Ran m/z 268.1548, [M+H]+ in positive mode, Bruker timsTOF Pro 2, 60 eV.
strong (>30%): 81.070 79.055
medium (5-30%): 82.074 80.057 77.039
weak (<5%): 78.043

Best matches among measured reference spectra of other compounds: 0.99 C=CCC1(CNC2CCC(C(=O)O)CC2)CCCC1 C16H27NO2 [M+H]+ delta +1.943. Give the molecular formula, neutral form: C14H21NO4. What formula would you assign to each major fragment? 81.070 C6H9+; 79.055 C6H7+; 77.039 C6H5+. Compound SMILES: O=C(O)CN(C(=O)C1CC=CCC1)C1CCOCC1.
